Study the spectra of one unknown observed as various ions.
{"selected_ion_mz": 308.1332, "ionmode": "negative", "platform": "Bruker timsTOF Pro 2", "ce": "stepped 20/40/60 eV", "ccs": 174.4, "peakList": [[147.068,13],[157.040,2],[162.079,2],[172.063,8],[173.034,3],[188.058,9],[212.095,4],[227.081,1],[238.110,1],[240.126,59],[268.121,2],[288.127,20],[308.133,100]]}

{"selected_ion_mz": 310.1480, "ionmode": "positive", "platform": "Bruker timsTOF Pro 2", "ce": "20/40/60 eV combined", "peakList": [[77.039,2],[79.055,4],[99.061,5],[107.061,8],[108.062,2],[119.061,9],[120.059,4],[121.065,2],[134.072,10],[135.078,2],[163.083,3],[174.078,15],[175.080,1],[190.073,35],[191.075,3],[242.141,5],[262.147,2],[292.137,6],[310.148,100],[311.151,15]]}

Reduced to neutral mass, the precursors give 309.1405 from 308.1332 as [M-H]-, 309.1407 from 310.1480 as [M+H]+.
formula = C14H17F2N5O
fragments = from the [M-H]- precursor, 288.127 C14H15FN5O-; 240.126 C13H14N5-; 188.058 C8H6N5O-; 172.063 C8H6N5-; 147.068 C7H7N4-
smiles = Cn1ccnc1-c1cc(NC(=O)C2(C(F)F)CCCC2)[nH]n1
name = 1-(difluoromethyl)-N-[3-(1-methyl-1H-imidazol-2-yl)-1H-pyrazol-5-yl]cyclopentane-1-carboxamide
